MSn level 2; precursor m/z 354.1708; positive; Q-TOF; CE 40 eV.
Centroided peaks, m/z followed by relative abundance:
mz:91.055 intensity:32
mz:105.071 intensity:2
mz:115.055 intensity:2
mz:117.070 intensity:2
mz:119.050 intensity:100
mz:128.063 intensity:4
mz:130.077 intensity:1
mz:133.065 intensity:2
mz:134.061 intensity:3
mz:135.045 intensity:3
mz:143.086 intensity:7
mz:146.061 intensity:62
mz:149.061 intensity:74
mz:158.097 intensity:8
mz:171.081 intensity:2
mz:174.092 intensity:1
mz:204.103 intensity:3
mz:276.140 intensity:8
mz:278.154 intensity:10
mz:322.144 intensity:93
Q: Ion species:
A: [M+H]+
Q: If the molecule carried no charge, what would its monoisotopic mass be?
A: 353.1627
Q: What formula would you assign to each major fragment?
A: 322.144 C20H20NO3+; 149.061 C9H9O2+; 119.050 C8H7O+
Q: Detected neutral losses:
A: CH4O (methanol) to 322.144
Q: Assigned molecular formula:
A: C21H23NO4
Q: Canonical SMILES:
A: c1(COC)ccccc1C(=O)N1CCC(C(=O)O)(c2ccccc2)CC1
Q: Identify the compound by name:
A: 1-[2-(methoxymethyl)benzoyl]-4-phenylpiperidine-4-carboxylic acid
